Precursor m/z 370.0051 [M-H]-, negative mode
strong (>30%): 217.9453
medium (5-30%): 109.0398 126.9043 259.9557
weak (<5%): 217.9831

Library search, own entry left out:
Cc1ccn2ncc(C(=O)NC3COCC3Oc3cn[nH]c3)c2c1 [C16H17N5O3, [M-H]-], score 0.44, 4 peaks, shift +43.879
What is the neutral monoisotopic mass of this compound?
371.0131
State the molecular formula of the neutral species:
C13H14IN3O2
Main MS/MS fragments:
259.9557 C8H7INO-; 217.9453 C6H5IN-; 109.0398 C5H5N2O-
Which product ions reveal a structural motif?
126.9043 = iodide
Predicted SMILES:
c1cc(NC(=O)CC2CC(C)=NNC2=O)ccc1I
What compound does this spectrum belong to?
N-(4-iodophenyl)-2-(3-methyl-6-oxo-4,5-dihydro-1H-pyridazin-5-yl)acetamide
Which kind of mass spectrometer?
Orbitrap ID-X
Collision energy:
20% (normalized)
